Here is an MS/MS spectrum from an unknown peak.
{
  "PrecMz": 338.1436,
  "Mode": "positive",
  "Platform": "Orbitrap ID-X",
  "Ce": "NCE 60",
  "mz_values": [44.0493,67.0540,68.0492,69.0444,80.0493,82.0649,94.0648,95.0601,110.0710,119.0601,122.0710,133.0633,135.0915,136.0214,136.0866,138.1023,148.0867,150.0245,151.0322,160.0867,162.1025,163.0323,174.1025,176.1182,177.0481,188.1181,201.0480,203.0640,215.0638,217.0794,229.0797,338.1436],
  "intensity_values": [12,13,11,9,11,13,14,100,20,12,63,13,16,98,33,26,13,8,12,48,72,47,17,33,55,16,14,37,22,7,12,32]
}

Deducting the [M+H]+ adduct from the precursor gives 338.1436 - 1.0073 = 337.1363 Da.
We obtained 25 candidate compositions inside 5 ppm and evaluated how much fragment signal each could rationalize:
C18H19N5S +0.6 ppm, 100%
C17H21ClFN3O +1.8 ppm, 89%
C15H20FN5OS -2.8 ppm, 100%
C17H24ClN3S -4.8 ppm, 100%
Result: C18H19N5S (+0.6 ppm, RDBE 12). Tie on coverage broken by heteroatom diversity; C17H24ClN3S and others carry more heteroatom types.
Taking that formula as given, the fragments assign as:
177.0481 C9H9N2S+, loss of C9H11N3
162.1025 C9H12N3+, loss of C9H8N2S
136.0214 C7H6NS+, loss of C11H14N4
122.0710 C6H8N3+, loss of C12H12N2S
95.0601 C5H7N2+, loss of C13H13N3S
Portions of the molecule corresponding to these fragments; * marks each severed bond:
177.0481 *CN(C*)c1nc2ccccc2s1
162.1025 *C1CN(c2ccc(C)nn2)CC1*
136.0214 *c1nc2ccccc2s1
95.0601 *c1ccc(C)nn1
Structure: Cc1ccc(N2CC3CN(c4nc5ccccc5s4)CC3C2)nn1 (C18H19N5S).
